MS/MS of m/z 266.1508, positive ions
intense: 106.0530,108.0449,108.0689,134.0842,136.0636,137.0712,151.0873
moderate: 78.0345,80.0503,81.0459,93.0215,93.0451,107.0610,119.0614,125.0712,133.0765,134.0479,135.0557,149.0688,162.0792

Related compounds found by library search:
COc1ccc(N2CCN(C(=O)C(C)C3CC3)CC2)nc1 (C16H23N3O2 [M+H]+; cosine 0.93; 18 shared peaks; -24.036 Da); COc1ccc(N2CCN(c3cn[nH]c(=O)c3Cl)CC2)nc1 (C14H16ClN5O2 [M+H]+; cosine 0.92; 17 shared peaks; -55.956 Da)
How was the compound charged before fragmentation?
[M+H]+
Give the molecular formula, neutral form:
C13H19N3O3
Label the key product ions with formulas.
136.0636 C7H8N2O+; 108.0689 C6H8N2+; 108.0449 C6H6NO+
Write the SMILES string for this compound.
COCC(=O)N1CCN(c2ccc(OC)cn2)CC1
Instrument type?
Bruker timsTOF Pro 2
Which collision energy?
60 eV
CCS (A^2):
157.1
